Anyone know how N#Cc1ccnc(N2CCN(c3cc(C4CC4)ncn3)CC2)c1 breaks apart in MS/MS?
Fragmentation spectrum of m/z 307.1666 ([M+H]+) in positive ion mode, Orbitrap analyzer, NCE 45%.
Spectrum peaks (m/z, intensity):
{"peakList": {"91.054": 0.24, "121.039": 0.02, "135.091": 0.06, "146.071": 0.07, "162.102": 0.35, "172.086": 1.00, "173.082": 0.02, "307.166": 0.17}}
